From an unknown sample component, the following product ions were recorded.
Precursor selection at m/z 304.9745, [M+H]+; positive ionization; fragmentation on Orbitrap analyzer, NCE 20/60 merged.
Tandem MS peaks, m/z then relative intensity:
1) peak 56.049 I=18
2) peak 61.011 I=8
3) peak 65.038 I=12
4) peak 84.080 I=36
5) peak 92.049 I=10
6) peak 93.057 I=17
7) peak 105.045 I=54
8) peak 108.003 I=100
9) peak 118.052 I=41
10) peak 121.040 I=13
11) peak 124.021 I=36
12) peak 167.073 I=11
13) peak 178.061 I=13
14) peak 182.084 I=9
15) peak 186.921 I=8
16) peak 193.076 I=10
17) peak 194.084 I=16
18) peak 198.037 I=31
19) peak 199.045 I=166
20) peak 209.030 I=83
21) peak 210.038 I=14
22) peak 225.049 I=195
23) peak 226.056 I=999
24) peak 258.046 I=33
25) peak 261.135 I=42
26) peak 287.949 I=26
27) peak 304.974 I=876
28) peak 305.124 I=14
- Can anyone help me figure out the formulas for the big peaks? 226.056 C13H10N2S+, 225.049 C13H9N2S+, 209.030 C13H7NS+
- Anyone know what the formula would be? C13H9BrN2S
- IHD? 10
- Predicted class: Benzothiazoles
- Functional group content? aniline nitrogen, benzene ring, thiazole, aryl bromide
- Library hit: 4-(6-Bromo-2-benzothiazolyl)benzenamine
- Suggested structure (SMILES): Nc1ccc(-c2nc3ccc(Br)cc3s2)cc1
